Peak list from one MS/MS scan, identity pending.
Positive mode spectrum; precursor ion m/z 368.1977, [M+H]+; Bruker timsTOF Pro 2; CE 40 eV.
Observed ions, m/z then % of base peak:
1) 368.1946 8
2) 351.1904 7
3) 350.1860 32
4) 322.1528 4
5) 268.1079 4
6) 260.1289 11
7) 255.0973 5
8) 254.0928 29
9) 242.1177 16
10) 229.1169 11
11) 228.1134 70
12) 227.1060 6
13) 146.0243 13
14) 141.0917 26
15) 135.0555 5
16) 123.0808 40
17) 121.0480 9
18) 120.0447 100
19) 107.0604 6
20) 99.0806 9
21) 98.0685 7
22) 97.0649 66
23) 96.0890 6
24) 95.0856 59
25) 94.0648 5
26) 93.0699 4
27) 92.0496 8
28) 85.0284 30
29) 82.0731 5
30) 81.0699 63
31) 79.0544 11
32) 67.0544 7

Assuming [M+H]+, what neutral mass results? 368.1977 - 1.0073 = 367.1904 Da.
Within 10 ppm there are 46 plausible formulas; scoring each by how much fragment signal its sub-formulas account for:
C14H25N9OS +0.4 ppm, 92%
C21H25N3O3 +2.3 ppm, 94%
C15H26N7O2P +5.1 ppm, 92%
C14H22FN9O2 +6.5 ppm, 92%
Fragment-based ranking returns C21H25N3O3; error = +2.3 ppm, RDBE = 11.
Candidate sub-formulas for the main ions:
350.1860 C21H24N3O2+, loss of water (H2O)
228.1134 C13H14N3O+, loss of C8H12O2
123.0808 C8H11O+, loss of C13H15N3O2
120.0447 C7H6NO+, loss of C14H20N2O2
97.0649 C6H9O+, loss of C15H17N3O2
95.0856 C7H11+, loss of C14H15N3O3
81.0699 C6H9+, loss of C15H17N3O3
Pretty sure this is O=C(CCC1CCCCO1)Nc1ccc(C(=O)NCc2ccncc2)cc1 - formula checks out as C21H25N3O3.
